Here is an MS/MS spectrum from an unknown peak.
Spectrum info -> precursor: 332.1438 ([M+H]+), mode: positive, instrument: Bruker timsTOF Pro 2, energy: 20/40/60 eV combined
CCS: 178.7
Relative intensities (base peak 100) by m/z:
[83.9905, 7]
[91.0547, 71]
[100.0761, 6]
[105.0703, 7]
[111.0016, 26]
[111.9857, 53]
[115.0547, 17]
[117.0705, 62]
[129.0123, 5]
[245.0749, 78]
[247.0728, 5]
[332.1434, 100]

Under [M+H]+, neutral M equals 332.1438 - 1.0073 = 331.1365 Da.
Of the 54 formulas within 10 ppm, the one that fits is C17H21N3O2S (+3.2 ppm, RDBE 9).
Consistent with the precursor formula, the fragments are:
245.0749 C13H13N2OS+, loss of morpholine (C4H9NO)
117.0705 C9H9+, loss of C8H13N3O2S
111.9857 C4H2NOS+, loss of C13H20N2O
111.0016 C4H3N2S+, loss of C13H19NO2
91.0547 C7H7+, loss of C10H15N3O2S; benzyl/tropylium
Here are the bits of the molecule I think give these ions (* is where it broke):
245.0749 *CC(Cc1ccccc1)NC(=O)c1cscn1
117.0705 *CC(*)Cc1ccccc1
111.9857 *C(=O)c1cscn1
91.0547 *Cc1ccccc1
Note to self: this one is O=C(NC(Cc1ccccc1)CN1CCOCC1)c1cscn1, C17H21N3O2S.
